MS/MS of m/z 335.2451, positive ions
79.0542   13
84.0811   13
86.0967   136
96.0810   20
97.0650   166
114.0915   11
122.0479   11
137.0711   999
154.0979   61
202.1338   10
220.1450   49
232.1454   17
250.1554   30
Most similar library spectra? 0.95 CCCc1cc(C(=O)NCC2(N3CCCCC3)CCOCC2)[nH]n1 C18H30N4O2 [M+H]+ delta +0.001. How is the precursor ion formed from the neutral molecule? [M+H]+. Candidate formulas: C17H35ClN2O2 (-2.6 ppm), C18H30N4O2 (+2.8 ppm), C15H34N4O2S (-7.3 ppm), C11H27FN10O (+7.4 ppm); 12 CHNOPSFCl formulas within 10 ppm. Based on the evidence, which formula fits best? C18H30N4O2. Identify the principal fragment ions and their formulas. 220.1450 C12H18N3O+, 154.0979 C7H12N3O+, 137.0711 C7H9N2O+, 97.0650 C6H9O+, 86.0967 C5H12N+. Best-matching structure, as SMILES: CC(C)c1cc(C(=O)NCC2(N3CCCCC3)CCOCC2)n[nH]1. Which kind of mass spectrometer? Bruker timsTOF Pro 2. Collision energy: 40 eV. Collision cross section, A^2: 185.8.
